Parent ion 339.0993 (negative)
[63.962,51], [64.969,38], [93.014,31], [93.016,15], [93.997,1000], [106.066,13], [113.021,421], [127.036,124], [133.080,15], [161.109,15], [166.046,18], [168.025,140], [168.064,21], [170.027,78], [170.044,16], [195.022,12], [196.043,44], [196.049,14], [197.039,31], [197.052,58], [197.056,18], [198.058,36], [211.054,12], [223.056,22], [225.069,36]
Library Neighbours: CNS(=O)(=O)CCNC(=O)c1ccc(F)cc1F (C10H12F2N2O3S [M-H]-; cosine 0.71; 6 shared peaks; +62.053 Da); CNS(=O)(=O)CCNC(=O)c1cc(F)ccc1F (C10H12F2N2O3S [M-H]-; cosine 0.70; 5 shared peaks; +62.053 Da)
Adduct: [M-H]-
Candidate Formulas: C16H18F2N2O2S (+2.6 ppm), C13H17ClN6O3 (+4.4 ppm), C14H26FO2PS2 (-8.9 ppm), C14H17F5N2S (+9.7 ppm), C14H12N8O3 (+9.8 ppm); 87 CHNOPSFCl formulas within 10 ppm
Formula: C16H18F2N2O2S
Smiles: CNS(=O)(=O)c1cccc(C(C)NCc2ccc(F)c(F)c2)c1
Instrument: Bruker timsTOF Pro 2
Collision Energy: 40 eV
Ccs: 178.6
